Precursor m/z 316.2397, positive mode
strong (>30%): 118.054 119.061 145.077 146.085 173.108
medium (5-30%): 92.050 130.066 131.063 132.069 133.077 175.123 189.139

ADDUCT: [M+H]+
CANDIDATE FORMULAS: C19H29N3O (+4.3 ppm), C9H27F2N9O (+5.6 ppm), C14H29F4N3 (+8.4 ppm), C12H26FN9 (+9.2 ppm); 8 CHNOPSFCl formulas within 10 ppm
FORMULA: C19H29N3O
FRAGMENTS: 189.139 C12H17N2+, 173.108 C11H13N2+, 146.085 C9H10N2+, 145.077 C9H9N2+, 133.077 C8H9N2+, 131.063 C8H7N2+, 119.061 C7H7N2+, 118.054 C7H6N2+
SMILES: O=C(CNc1ccccc1N1CCCCC1)NC1CCCCC1
NAME: N-cyclohexyl-2-{[2-(piperidin-1-yl)phenyl]amino}acetamide
INSTRUMENT: Bruker timsTOF Pro 2
COLLISION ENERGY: 60 eV
